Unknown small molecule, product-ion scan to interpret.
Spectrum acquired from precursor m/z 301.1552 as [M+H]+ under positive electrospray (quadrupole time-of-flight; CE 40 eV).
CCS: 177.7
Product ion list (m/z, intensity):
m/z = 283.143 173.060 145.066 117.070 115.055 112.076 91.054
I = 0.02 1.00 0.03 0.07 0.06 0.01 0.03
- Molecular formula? C17H20N2O3
- Assigned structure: Cc1cc2occ(C(=O)NCC3CCCC(=O)N3)c2cc1C
- Name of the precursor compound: 5,6-dimethyl-N-{[(2R)-6-oxopiperidin-2-yl]methyl}-1-benzofuran-3-carboxamide
